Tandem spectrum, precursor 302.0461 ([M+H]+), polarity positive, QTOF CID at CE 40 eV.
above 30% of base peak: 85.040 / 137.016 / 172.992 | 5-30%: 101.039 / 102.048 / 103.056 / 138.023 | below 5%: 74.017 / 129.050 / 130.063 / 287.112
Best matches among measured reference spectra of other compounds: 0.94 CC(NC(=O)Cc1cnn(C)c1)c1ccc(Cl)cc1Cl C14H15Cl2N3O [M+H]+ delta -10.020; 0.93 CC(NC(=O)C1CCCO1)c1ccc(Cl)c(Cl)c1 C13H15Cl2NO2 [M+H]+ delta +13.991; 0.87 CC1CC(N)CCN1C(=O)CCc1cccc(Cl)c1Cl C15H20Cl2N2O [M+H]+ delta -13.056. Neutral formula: C12H13Cl2N3O2. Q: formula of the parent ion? C12H14Cl2N3O2+. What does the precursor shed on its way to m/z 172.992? C4H7N3O2. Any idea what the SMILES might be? CC(NC(=O)C1CNC(=O)N1)c1ccc(Cl)c(Cl)c1. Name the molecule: N-[1-(3,4-dichlorophenyl)ethyl]-2-oxoimidazolidine-4-carboxamide.
